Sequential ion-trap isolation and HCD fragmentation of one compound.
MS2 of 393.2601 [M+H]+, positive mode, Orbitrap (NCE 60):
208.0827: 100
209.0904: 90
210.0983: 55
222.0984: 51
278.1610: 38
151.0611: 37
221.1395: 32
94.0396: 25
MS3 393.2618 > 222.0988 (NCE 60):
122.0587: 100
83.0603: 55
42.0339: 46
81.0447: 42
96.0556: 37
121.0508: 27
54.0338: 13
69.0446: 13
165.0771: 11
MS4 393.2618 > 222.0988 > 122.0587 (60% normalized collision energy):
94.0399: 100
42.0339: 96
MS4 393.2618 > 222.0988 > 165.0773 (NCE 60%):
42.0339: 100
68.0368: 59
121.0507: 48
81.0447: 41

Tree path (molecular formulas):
C19H33N6O3+ -(C10H21NO)-> C9H12N5O2+ -(C2H3NO)-> C7H9N4O+
FORMULA	C19H32N6O3
CLASS	Imidazopyrimidines / Purines and purine derivatives
SMILES	CC(C)CCNC(=O)Cn1c(NCCC(C)C)nc2c1c(=O)n(C)c(=O)n2C
